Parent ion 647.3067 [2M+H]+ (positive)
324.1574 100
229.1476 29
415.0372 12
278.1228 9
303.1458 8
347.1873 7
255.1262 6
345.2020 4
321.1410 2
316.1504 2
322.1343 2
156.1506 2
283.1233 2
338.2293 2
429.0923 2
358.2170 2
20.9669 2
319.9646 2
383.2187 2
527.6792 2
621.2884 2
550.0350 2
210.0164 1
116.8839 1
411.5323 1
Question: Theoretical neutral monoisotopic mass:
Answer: 323.1495
Question: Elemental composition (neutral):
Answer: C16H17N7O
Question: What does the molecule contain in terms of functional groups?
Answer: amide; benzene ring
Question: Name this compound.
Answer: 4-(1-methyl-1H-1,2,4-triazol-3-yl)-N-{5H,6H,7H,8H-[1,2,4]triazolo[4,3-a]pyridin-3-yl}benzamide
Question: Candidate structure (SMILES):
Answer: Cn1cnc(-c2ccc(C(=O)Nc3nnc4n3CCCC4)cc2)n1
Question: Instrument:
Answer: Bruker timsTOF Pro 2
Question: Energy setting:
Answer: 40 eV
Question: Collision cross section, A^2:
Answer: 247.1
